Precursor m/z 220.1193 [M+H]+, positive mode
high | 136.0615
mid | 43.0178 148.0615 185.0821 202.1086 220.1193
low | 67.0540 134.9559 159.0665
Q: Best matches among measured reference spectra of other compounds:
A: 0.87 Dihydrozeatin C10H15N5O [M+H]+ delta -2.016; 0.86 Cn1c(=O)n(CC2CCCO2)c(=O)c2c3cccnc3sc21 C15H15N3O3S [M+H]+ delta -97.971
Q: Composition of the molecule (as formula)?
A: C10H13N5O
Q: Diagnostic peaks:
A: 136.0615 = protonated adenine
Q: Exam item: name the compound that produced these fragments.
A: trans-Zeatin
Q: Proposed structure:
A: CC(=CCNc1ncnc2nc[nH]c12)CO
Q: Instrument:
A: Orbitrap ID-X
Q: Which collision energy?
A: 30% (normalized)
